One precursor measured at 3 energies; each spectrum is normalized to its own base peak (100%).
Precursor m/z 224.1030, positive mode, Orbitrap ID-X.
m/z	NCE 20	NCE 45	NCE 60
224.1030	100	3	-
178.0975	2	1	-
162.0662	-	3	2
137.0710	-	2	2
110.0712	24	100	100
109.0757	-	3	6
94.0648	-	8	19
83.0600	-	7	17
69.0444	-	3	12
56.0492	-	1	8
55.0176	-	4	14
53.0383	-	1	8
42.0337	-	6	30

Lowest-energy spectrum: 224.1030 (C10H14N3O3+) on top. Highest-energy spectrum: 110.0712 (C5H8N3+) on top.
ADDUCT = [M+H]+
FRAGMENTS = 110.0712 C5H8N3+; 83.0600 C4H7N2+; 69.0444 C3H5N2+; 55.0176 C3H3O+; 42.0337 C2H4N+
FORMULA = C10H13N3O3
SMILES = Cn1cc(N2CC(C(=O)O)CCC2=O)cn1
NAME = 1-(1-methyl-1H-pyrazol-4-yl)-6-oxopiperidine-3-carboxylic acid
